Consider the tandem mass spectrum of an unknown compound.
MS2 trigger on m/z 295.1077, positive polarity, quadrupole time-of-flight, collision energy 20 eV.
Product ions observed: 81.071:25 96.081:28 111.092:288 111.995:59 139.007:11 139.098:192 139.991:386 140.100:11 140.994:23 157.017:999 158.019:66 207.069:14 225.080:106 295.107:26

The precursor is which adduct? [M+H]+. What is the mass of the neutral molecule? 294.0996. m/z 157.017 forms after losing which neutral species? C6H10N4. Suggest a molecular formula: C12H15ClN6O. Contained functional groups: amide; pyridine; aryl chloride. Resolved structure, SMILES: N(C(=O)c1ccc(Cl)cn1)C(CC)(CC)c1nnn[nH]1.
